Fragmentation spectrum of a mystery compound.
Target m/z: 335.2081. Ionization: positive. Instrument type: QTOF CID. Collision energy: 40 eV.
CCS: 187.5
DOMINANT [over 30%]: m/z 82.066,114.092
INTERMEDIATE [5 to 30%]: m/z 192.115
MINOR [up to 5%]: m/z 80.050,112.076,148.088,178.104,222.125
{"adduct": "[M+H]+", "neutral_mass": "334.2005", "precursor_ion": "C17H27N4O3+", "fragments": "192.115 C10H14N3O+, 114.092 C6H12NO+, 82.066 C5H8N+", "formula": "C17H26N4O3", "rdbe": "7", "groups": "amide, methoxy, tertiary amine, pyridine, morpholine, pyrrolidine", "smiles": "COC1CC(C(=O)NCc2ccnc(N3CCOCC3)c2)N(C)C1", "name": "(2S,4S)-4-methoxy-1-methyl-N-{[2-(morpholin-4-yl)pyridin-4-yl]methyl}pyrrolidine-2-carboxamide"}
